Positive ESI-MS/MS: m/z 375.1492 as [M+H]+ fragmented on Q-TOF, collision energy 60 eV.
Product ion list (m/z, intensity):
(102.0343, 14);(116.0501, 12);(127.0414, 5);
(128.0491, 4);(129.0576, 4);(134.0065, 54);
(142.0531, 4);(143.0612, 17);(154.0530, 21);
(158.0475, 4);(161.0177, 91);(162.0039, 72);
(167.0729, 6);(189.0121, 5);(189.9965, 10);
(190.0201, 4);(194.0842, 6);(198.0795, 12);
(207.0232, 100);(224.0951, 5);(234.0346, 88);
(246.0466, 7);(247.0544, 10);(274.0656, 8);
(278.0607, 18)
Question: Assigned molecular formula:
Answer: C18H22N4O3S
Question: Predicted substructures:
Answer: amide; tertiary amine; sulfonamide; benzene ring; pyridine; piperazine
Question: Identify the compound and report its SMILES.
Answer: NS(=O)(=O)c1cccc2c(C(=O)N3CCN(CC4CC4)CC3)nccc12
